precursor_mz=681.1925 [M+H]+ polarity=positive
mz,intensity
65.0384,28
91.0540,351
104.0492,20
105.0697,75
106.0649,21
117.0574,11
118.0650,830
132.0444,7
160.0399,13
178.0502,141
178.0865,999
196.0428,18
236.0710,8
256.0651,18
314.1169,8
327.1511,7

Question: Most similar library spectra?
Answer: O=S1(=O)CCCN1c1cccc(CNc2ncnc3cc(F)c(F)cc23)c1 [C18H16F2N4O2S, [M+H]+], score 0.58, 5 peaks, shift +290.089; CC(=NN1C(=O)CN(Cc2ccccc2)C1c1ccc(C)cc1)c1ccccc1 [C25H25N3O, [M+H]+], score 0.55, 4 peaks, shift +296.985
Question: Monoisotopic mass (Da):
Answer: 680.1862
Question: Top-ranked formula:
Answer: C34H36N2O9S2
Question: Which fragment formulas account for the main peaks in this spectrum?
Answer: 178.0865 C10H12NO2+, 118.0650 C8H8N+, 91.0540 C7H7+
Question: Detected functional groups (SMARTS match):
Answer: ester, methoxy, aniline nitrogen, sulfonamide, benzene ring
Question: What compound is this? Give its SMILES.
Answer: COC(=O)CN(c1ccc(CN(c2ccc(OCc3ccc(C)cc3)c(C(=O)OC)c2)S(=O)(=O)Cc2ccccc2)cc1)S(C)(=O)=O
Question: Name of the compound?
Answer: PTP1B-IN-2
Question: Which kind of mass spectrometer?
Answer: Orbitrap ID-X
Question: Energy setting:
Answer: 60% (normalized)
